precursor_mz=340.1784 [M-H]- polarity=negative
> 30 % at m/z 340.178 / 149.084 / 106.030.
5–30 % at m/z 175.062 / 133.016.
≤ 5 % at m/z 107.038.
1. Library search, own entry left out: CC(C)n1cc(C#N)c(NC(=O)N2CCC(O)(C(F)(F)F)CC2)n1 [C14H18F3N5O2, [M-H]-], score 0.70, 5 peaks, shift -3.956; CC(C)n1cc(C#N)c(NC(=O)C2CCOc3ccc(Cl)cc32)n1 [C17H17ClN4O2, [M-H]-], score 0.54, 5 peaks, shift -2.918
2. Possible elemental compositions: C18H23N5O2 (+1.5 ppm), C15H24FN5O3 (-1.9 ppm), C18H31NOS2 (+2.8 ppm), C17H28ClN3O2 (-3.9 ppm), C14H31NO6S (-4.5 ppm); 33 CHNOPSFCl formulas within 10 ppm
3. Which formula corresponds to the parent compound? C18H23N5O2
4. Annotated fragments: 175.062 C8H7N4O-, 149.084 C7H9N4-, 133.016 C5HN4O-, 107.038 C4H3N4-
5. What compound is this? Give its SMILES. Cc1ccc(CN(CCO)C(=O)Nc2nn(C(C)C)cc2C#N)cc1
6. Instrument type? Bruker timsTOF Pro 2
7. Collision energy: 20 eV
8. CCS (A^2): 194.7
